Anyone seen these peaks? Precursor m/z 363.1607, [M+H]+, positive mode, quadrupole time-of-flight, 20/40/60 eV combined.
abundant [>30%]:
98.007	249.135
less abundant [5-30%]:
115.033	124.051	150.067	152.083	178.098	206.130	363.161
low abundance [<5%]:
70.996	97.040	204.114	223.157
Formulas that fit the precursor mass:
C21H27FS2 (-1.1 ppm), C16H19F5N4 (+1.2 ppm), C15H27ClN4O2S (-2.5 ppm), C16H22N6O2S (+2.6 ppm), C23H22O4 (+4.5 ppm); 82 CHNOPSFCl formulas within 10 ppm
Neutral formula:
C16H22N6O2S
2D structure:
CCn1ccnc(N2CCC(NC(=O)NCc3cscn3)CC2)c1=O
Can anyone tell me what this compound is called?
1-[1-(4-ethyl-3-oxo-3,4-dihydropyrazin-2-yl)piperidin-4-yl]-3-[(1,3-thiazol-4-yl)methyl]urea
